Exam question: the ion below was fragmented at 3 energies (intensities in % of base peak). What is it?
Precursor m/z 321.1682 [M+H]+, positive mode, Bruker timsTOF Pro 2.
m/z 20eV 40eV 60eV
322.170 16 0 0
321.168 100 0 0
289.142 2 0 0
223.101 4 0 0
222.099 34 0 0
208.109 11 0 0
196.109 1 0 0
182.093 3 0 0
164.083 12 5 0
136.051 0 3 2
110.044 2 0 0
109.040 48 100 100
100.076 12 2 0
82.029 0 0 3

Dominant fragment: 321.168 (C14H21N6O3+) at low energy, 109.040 (C5H5N2O+) at high energy.
Question: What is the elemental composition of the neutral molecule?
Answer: C14H20N6O3
Question: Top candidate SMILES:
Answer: CCn1c(C2CC(OC)CN2C(=O)c2cnn(C)c2)n[nH]c1=O
